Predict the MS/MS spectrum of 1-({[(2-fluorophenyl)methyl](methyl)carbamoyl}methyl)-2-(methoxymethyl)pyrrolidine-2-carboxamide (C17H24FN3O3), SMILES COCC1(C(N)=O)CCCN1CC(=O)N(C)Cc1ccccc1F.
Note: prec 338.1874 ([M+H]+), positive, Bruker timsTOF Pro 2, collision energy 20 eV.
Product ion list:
minor, ≤ 5 %: 306.161 [C16H21FN3O2+]. intermediate, 5–30 %: 114.092 [C6H12NO+]; 338.188 [C17H25FN3O3+]. dominant, > 30 %: 171.114 [C8H15N2O2+]; 293.166 [C16H22FN2O2+].
CCS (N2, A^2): 176.9
